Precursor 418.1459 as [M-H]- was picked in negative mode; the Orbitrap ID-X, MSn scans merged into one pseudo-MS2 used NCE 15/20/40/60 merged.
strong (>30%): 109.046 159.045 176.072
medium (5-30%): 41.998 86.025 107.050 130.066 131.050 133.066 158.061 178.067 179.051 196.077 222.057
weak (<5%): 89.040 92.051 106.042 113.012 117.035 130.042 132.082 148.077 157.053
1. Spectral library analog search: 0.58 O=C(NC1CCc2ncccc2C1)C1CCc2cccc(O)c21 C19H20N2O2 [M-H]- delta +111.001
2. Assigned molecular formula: C25H22FNO4
3. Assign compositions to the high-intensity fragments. 176.072 C10H10NO2-; 159.045 C10H7O2-; 158.061 C10H8NO-; 133.066 C9H9O-; 109.046 C7H6F-
4. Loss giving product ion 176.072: C15H11FO2
5. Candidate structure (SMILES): CC(Cc1ccccc1F)(NC(=O)OCC1c2ccccc2-c2ccccc21)C(=O)O
